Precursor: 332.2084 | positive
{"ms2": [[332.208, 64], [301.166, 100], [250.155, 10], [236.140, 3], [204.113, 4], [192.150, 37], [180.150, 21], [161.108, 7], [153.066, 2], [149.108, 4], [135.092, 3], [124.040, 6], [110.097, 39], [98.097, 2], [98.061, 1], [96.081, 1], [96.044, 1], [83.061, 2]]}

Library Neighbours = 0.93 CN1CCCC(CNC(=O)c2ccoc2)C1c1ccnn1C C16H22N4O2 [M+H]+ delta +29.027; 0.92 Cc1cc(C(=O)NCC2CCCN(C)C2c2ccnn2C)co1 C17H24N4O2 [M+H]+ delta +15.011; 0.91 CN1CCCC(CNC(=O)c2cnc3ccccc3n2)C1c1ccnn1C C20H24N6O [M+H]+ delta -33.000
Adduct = [M+H]+
Formula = C17H25N5O2
Neutral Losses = CH5N (methylamine) to 301.166
Smiles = Cc1nc(C)c(C(=O)NCC2CCCN(C)C2c2ccnn2C)o1
Instrument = Bruker timsTOF Pro 2
Collision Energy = 20 eV
Ccs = 184.6
